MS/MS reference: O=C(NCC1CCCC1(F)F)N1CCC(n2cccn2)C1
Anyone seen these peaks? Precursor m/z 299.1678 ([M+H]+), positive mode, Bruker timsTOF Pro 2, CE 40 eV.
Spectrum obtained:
m/e | 69.0455 | 70.0662 | 79.0553 | 81.0456 | 94.0658 | 96.0449 | 99.0608 | 106.0534 | 121.0767 | 136.0512 | 138.1033 | 164.0827
rel. int. | 151 | 247 | 31 | 120 | 110 | 124 | 31 | 32 | 914 | 49 | 295 | 1000
